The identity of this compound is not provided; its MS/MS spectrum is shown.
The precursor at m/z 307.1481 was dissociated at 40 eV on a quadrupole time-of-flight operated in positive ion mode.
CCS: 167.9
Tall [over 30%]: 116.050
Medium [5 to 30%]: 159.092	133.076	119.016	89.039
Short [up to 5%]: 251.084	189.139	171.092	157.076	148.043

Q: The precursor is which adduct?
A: [M+H]+
Q: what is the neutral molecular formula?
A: C16H22N2O2S
Q: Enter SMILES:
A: CC(C)CN(Cc1ccccc1C#N)C1CCS(=O)(=O)C1
